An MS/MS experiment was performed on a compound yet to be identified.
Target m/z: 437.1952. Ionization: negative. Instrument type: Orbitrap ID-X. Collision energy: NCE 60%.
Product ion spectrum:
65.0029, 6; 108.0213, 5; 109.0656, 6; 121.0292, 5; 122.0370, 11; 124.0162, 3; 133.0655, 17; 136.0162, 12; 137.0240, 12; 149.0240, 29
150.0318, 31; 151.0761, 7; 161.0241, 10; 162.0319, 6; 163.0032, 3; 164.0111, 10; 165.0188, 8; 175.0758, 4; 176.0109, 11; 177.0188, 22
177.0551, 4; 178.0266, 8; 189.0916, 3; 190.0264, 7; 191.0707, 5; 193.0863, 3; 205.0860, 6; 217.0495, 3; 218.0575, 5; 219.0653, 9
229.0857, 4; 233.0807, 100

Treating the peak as [M-H]- leaves a neutral of 437.1952 + 1.0073 = 438.2025 Da.
Accurate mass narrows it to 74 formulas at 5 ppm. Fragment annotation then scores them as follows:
C19H27FN6O5 -0.5 ppm, 100%
C20H31N4O5P -1.7 ppm, 100%
C26H30O6 -4.0 ppm, 99%
Equal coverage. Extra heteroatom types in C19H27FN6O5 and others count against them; C26H30O6 stands (-4.0 ppm, RDBE 12).
Key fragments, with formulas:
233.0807 C13H13O4-, loss of C13H16O2
177.0188 C9H5O4-, loss of C17H24O2
176.0109 C9H4O4-, loss of C17H25O2
150.0318 C8H6O3-, loss of C18H23O3
149.0240 C8H5O3-, loss of C18H24O3
137.0240 C7H5O3-, loss of C19H24O3
136.0162 C7H4O3-, loss of C19H25O3
133.0655 C9H9O-, loss of C17H20O5
122.0370 C7H6O2-, loss of C19H23O4
Rough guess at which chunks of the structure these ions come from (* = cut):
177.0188 *c1c(O)cc2c(c1O)C(=O)C(*)CO2
176.0109 *c1c(O)cc2c(c1O)C(=O)C(*)CO2
122.0370 *c1cc(*)c(OC)cc1O
Into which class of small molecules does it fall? Isoflavonoids / O-methylated isoflavonoids
Identified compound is Tomentosanol A; C26H30O6; C=CC(C)(C)c1cc(C2COc3cc(O)c(CC=C(C)C)c(O)c3C2=O)c(OC)cc1O
